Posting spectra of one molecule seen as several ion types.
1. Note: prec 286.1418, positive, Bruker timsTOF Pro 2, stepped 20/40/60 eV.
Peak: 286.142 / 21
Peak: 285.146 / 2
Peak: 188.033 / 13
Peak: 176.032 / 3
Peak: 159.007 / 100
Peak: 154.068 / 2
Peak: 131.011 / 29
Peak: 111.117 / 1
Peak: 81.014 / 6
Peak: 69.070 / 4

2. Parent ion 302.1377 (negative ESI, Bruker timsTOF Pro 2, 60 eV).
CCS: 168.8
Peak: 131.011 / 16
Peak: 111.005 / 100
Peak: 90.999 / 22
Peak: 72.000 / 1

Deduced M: 303.1451 from 286.1418 as [M+H-H2O]+, 303.1450 from 302.1377 as [M-H]-.
{"formula": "C15H20F3NO2", "fragments": "from the [M+H-H2O]+ precursor, 188.033 C8H5F3NO+; 159.007 C7H2F3O+; 131.011 C6H2F3+; 69.070 C5H9+", "smiles": "CC(C)CC(CCO)CNC(=O)c1cc(F)c(F)c(F)c1"}
